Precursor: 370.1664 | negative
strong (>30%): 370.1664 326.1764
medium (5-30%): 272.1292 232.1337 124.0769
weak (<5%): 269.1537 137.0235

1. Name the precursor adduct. [M-H]-
2. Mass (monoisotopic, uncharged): 371.1733
3. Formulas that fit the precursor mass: C21H25NO5 (+1.1 ppm), C19H27F2NO2S (+1.7 ppm), C11H23F6N5O2 (-5.2 ppm); 59 CHNOPSFCl formulas within 10 ppm
4. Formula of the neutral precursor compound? C21H25NO5
5. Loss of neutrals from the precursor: CO2 (carbon dioxide) to 326.1764
6. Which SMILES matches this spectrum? C(c1cc(C(=O)O)c(C)o1)N(C)C(=O)C1CCCOC1c1ccc(C)cc1
7. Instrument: Bruker timsTOF Pro 2
8. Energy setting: 20 eV
9. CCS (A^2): 193.0
